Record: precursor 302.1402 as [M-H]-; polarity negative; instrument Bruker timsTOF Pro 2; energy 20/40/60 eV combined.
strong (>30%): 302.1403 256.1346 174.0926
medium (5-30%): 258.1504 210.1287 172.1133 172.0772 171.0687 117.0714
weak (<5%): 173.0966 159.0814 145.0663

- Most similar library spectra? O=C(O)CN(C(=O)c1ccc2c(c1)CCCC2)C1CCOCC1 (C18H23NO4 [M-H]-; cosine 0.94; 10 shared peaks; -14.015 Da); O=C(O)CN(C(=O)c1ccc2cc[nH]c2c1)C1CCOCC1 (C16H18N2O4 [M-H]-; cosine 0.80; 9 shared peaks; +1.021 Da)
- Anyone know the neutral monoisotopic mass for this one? 303.1471
- Predicted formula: C17H21NO4
- Major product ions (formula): 258.1504 C16H20NO2-, 256.1346 C16H18NO2-, 210.1287 C15H16N-, 174.0926 C11H12NO-, 117.0714 C9H9-
- What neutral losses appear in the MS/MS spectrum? CO2 (carbon dioxide) to 258.1504, CH2O2 (formic acid (or H2O + CO)) to 256.1346
- Identify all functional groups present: carboxylic acid, amide, benzene ring
- What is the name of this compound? 2-[1-(2,3-dihydro-1H-inden-5-yl)-N-(oxan-4-yl)formamido]acetic acid
- Enter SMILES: O=C(O)CN(C(=O)c1ccc2c(c1)CCC2)C1CCOCC1
